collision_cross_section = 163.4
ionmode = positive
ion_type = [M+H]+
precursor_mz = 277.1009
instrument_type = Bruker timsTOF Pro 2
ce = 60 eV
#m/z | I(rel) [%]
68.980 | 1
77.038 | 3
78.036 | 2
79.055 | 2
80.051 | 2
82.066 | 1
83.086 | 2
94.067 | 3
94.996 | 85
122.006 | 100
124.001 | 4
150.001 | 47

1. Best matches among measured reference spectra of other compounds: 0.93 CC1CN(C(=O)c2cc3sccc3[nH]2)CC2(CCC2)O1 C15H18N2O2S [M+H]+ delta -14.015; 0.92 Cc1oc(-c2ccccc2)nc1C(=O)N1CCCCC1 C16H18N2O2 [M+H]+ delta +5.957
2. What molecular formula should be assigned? C14H16N2O2S
3. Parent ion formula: C14H17N2O2S+
4. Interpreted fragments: 150.001 C7H4NOS+, 122.006 C6H4NS+, 77.038 C6H5+
5. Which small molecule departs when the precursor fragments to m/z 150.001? C7H13NO
6. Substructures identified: amide; thiophene
7. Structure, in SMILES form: O=C(NC1CC12CCOCC2)c1cc2sccc2[nH]1
